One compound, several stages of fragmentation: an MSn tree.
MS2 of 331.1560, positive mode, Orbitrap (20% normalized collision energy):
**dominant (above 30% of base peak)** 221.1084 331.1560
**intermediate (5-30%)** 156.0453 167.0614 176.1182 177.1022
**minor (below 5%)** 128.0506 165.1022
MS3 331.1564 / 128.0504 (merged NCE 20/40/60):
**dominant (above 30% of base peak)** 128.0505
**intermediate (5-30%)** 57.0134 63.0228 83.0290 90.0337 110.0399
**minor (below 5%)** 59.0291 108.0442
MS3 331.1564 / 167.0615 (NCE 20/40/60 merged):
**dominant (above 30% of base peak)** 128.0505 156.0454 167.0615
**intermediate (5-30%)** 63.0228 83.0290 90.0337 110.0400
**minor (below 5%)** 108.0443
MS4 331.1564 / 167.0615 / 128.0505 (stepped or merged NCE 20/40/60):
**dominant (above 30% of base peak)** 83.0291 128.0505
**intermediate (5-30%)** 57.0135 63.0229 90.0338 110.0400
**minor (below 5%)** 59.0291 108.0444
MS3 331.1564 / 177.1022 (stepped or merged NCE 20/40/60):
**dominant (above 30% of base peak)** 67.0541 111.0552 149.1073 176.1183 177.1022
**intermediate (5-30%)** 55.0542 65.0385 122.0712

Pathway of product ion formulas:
C17H20FN4O2+, minus C9H12N2O gives C8H8FN2O+, minus C2HN gives C6H7FNO+
C17H20FN4O2+, minus C7H7FN2O gives C10H13N2O+
ADDUCT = [M+H]+
FORMULA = C17H19FN4O2
SMILES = Cc1ccc(OCC2CCN(C(=O)c3cc(C)c(F)cn3)C2)nn1
